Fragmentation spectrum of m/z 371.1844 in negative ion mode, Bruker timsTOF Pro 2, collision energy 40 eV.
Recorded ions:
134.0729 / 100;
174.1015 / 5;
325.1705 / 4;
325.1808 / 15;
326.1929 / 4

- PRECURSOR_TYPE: [M+HCOO]-
- Neutral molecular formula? C17H22N6O
- Inferred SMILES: CCn1cc(C2NC(=O)CCC2Nc2ccnc(C3CC3)n2)cn1
- Compound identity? (5R,6S)-5-[(2-cyclopropylpyrimidin-4-yl)amino]-6-(1-ethyl-1H-pyrazol-4-yl)piperidin-2-one
